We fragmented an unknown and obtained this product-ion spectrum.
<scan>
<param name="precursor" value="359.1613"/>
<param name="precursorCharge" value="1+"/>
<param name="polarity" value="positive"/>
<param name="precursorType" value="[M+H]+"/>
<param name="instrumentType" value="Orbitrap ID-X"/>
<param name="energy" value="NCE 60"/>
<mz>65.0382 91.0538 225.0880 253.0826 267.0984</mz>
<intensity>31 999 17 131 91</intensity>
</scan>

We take [M+H]+, so the intact neutral weighs 359.1613 - 1.0073 = 358.1540 Da.
We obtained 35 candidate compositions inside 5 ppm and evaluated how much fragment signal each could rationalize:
C20H18N6O -0.5 ppm, 100%
C22H21F3O -1.2 ppm, 100%
C17H27O6P -1.4 ppm, 100%
Fragment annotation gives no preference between C20H18N6O and C22H21F3O; C20H18N6O is the formula (-0.5 ppm, RDBE 15).
Fragment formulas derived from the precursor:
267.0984 C13H11N6O+, loss of toluene (C7H8)
253.0826 C12H9N6O+, loss of C8H10
91.0538 C7H7+, loss of C13H12N6O; benzyl/tropylium
65.0382 C5H5+, loss of C15H14N6O
Give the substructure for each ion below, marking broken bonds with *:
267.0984 *Nc1nc(Nc2ccc(OC)cc2)nc2nccnc12
253.0826 *Nc1nc(Nc2ccc(O*)cc2)nc2nccnc12
91.0538 *Cc1ccccc1
These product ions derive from c1ccccc1CNc1nc(Nc2ccc(OC)cc2)nc2nccnc12, molecular formula C20H18N6O.
